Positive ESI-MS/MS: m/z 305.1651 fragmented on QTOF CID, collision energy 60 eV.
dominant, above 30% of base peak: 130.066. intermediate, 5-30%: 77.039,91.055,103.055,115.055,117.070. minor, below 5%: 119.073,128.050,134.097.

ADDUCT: [M+H]+
NEUTRAL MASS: 304.1576
CANDIDATE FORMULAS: C20H20N2O (+0.9 ppm), C12H21F5N2O (+1.4 ppm), C13H17FN8 (+5.9 ppm), C16H26ClFO2 (-8.9 ppm); 24 CHNOPSFCl formulas within 10 ppm
FORMULA: C20H20N2O
FRAGMENTS: 130.066 C9H8N+; 117.070 C9H9+; 115.055 C9H7+; 103.055 C8H7+; 91.055 C7H7+
DIAGNOSTIC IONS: 130.066 = indolylmethyl (quinolinium), 91.055 = benzyl/tropylium, 77.039 = phenyl
RDBE: 12
SMILES: O=C(CCc1c[nH]c2ccccc12)NC1CC1c1ccccc1
